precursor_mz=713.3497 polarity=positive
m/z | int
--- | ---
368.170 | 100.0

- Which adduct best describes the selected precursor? [2M+Na]+
- Candidate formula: C17H23N5O3
- Which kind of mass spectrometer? Bruker timsTOF Pro 2
- Energy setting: 40 eV
- CCS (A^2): 251.5
